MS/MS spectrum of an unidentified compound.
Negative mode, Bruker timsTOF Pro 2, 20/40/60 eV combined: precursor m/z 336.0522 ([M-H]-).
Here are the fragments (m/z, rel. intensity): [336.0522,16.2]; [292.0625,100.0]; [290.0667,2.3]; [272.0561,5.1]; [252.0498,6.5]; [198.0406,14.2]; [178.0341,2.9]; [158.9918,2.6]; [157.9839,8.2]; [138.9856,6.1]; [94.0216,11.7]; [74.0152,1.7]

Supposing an [M-H]- ion, M works out to 336.0522 + 1.0073 = 337.0595 Da.
Only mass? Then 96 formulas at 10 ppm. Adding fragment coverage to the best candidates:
C13H14F3NO4S -0.3 ppm, 100%
C11H11N7O4S +0.5 ppm, 100%
C9H13FN5O6P +2.2 ppm, 100%
Candidates C13H14F3NO4S and C11H11N7O4S share identical fragment coverage; final call C13H14F3NO4S (-0.3 ppm, RDBE 6).
Main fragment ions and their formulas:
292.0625 C12H13F3NO2S-, loss of carbon dioxide (CO2)
272.0561 C12H12F2NO2S-, loss of CHFO2
252.0498 C12H11FNO2S-, loss of CH2F2O2
198.0406 C6H10F2NO2S-, loss of C7H3FO2
157.9839 C6H3FO2S-, loss of C7H10F2NO2
138.9856 C6H3O2S-, loss of C7H10F3NO2
94.0216 C6H3F-, loss of C7H10F2NO4S
Best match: 4-{[3-(2,2-difluoroethyl)-3-methylazetidin-1-yl]sulfonyl}-3-fluorobenzoic acid (C13H14F3NO4S), SMILES N1(S(=O)(=O)c2ccc(C(=O)O)cc2F)CC(C)(CC(F)F)C1
